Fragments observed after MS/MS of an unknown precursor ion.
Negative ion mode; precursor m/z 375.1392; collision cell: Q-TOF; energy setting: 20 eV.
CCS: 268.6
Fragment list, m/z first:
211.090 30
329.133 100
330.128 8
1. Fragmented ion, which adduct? [M+HCOO]-
2. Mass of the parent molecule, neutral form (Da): 330.1402
3. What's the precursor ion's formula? C19H23N2O4S-
4. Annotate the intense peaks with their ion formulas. 329.133 C18H21N2O2S-; 211.090 C10H15N2OS-
5. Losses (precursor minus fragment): CH2O2 (formic acid from the adduct) to 329.133
6. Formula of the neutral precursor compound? C18H22N2O2S
7. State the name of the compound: 2-(2-phenylacetamido)-N-[(thiophen-2-yl)methyl]pentanamide
8. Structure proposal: c1(CC(=O)NC(CCC)C(=O)NCc2cccs2)ccccc1
